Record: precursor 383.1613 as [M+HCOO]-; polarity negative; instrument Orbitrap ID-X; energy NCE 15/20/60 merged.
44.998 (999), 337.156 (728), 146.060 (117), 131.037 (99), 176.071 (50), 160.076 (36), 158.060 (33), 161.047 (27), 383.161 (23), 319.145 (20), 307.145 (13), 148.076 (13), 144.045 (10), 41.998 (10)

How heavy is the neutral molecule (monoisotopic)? 338.1630. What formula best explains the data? C20H22N2O3. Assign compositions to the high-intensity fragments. 337.156 C20H21N2O3-; 176.071 C10H10NO2-; 160.076 C10H10NO-; 158.060 C10H8NO-; 146.060 C9H8NO-; 131.037 C8H5NO-. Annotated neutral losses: CH2O2 (formic acid from the adduct) to 337.156. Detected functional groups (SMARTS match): amide, benzene ring. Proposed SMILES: CNC(=O)c1cccc(CCNC(=O)c2cccc3c2CCOC3)c1. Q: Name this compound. N-{2-[3-(methylcarbamoyl)phenyl]ethyl}-3,4-dihydro-1H-2-benzopyran-5-carboxamide.
